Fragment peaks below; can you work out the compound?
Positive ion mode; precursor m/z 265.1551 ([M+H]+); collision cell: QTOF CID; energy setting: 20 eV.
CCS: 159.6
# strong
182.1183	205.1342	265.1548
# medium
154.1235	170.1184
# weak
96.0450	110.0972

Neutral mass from [M+H]+: 265.1551 - 1.0073 = 264.1478 Da.
Even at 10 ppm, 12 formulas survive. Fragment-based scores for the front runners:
C14H20N2O3 +1.6 ppm, 100%
C9H21ClN6O +4.9 ppm, 98%
C8H21N6O2P +5.5 ppm, 100%
C7H17FN8O2 +7.5 ppm, 93%
Coverage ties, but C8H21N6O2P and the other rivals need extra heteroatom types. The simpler C14H20N2O3 is right (+1.6 ppm; RDBE 6).
Taking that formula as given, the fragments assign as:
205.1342 C12H17N2O+, loss of C2H4O2
182.1183 C10H16NO2+, loss of C4H5NO
170.1184 C9H16NO2+, loss of C5H5NO
154.1235 C9H16NO+, loss of C5H5NO2
96.0450 C5H6NO+, loss of C9H15NO2
Observed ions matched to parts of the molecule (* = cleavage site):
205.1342 *C1C2CCCC2CN1Cc1ncc(C)o1
182.1183 *CN1CC2CCCC2C1C(=O)OC
170.1184 *N1CC2CCCC2C1C(=O)OC
154.1235 *CN1CC2CCCC2C1C(*)=O
Annotation: c1(CN2CC3CCCC3C2C(=O)OC)ncc(C)o1, C14H20N2O3
